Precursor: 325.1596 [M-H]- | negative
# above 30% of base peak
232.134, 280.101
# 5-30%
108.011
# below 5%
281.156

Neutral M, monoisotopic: 326.1664. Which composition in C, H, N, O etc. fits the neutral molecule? C16H26N2O3S. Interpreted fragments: 280.101 C14H18NO3S-, 108.011 C2H6NO2S-. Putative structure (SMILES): Cc1cc(C)cc(CC(C)NC(=O)CCS(=O)(=O)N(C)C)c1. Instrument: Bruker timsTOF Pro 2. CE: 20 eV. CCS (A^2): 181.0.
